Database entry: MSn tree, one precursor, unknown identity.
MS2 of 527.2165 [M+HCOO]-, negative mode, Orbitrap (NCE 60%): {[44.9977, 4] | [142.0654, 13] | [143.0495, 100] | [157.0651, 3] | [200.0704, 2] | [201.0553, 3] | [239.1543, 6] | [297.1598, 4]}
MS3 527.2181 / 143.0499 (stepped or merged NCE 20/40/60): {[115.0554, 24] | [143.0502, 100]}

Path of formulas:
C31H31N2O6-, minus C21H24N2O5 gives C10H7O-
FORMULA	C30H30N2O4
SMILES	O=C(COc1ccc2ccccc2c1)NC1CCCCC1NC(=O)COc1ccc2ccccc2c1
